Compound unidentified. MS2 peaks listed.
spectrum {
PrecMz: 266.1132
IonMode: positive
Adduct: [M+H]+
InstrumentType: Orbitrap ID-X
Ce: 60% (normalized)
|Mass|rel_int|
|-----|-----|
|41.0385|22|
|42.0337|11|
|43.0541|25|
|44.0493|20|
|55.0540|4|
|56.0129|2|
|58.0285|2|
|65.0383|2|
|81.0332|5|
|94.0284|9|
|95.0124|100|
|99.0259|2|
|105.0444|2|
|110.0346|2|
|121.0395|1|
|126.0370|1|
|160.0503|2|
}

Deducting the [M+H]+ adduct from the precursor gives 266.1132 - 1.0073 = 265.1059 Da.
5 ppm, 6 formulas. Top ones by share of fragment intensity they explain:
C10H17F2N3OS -0.4 ppm, 50%
C12H15N3O4 -1.3 ppm, 98%
C7H16ClN7O2 +2.0 ppm, 44%
Only C12H15N3O4 explains m/z 95.0124, assigning it to C5H3O2+; C10H17F2N3OS does not.
The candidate C12H15N3O4 wins on explained fragment intensity; error -1.3 ppm, RDBE 7.
Interpreting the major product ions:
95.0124 C5H3O2+, loss of C7H13N3O2
94.0284 C5H4NO+, loss of C7H12N2O3
81.0332 C5H5O+, loss of C7H11N3O3
44.0493 C2H6N+, loss of C10H10N2O4
43.0541 C3H7+, loss of C9H9N3O4
42.0337 C2H4N+, loss of C10H12N2O4
41.0385 C3H5+, loss of C9H11N3O4
Structure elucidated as CCCOCC(=O)NCc1noc(-c2ccco2)n1; its formula is C12H15N3O4.
